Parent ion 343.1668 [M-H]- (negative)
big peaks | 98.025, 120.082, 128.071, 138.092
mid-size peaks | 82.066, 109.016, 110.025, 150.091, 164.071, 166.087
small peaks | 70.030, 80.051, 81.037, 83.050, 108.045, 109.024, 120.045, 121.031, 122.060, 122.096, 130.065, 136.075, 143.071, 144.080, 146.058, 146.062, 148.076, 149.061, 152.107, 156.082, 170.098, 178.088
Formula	C19H24N2O4
Rdbe	9
Name	1-[1-(2,3-dimethylphenyl)-5-oxopyrrolidine-3-amido]cyclopentane-1-carboxylic acid
Smiles	Cc1cccc(N2CC(C(=O)NC3(C(=O)O)CCCC3)CC2=O)c1C
Instrument	Bruker timsTOF Pro 2
Collision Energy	60 eV
Ccs	195.5
